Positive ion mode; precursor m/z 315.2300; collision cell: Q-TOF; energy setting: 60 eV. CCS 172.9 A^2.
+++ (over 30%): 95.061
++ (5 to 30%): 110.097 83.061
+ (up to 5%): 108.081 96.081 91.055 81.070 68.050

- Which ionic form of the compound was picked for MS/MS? [M+H]+
- So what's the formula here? C17H26N6
- SMILES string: Cc1n[nH]cc1CN(Cc1nccn1C)C1CC12CCNCC2
